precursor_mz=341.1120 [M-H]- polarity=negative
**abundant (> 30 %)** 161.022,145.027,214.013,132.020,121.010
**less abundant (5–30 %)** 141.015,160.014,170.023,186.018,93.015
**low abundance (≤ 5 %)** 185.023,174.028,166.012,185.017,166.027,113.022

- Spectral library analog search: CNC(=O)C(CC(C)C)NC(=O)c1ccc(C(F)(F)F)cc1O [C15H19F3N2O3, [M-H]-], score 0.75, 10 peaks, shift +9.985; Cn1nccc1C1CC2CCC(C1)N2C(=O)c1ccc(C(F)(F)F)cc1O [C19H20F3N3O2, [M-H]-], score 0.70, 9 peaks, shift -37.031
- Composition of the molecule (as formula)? C16H17F3N2O3
- Molecular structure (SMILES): C1CC(=O)NCC1NC(=O)c1cc(C(F)(F)F)ccc1OCC=C
- Which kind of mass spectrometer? Bruker timsTOF Pro 2
- Collision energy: 60 eV
- Collision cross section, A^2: 177.6
